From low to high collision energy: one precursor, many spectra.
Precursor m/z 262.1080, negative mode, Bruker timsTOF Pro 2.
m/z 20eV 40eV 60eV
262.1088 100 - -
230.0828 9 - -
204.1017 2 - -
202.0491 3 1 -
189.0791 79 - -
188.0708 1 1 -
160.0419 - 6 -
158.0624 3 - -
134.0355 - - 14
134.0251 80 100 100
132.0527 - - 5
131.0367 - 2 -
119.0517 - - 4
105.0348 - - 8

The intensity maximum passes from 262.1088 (C14H16NO4-) at low energy to 134.0251 (C7H4NO2-) at high energy.
Question: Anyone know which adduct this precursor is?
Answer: [M-H]-
Question: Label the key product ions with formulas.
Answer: 189.0791 C11H11NO2-; 134.0355 C8H6O2-; 134.0251 C7H4NO2-
Question: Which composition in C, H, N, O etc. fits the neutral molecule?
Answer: C14H17NO4
Question: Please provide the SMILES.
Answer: COC(=O)COc1cccc(NC(=O)C2CCC2)c1
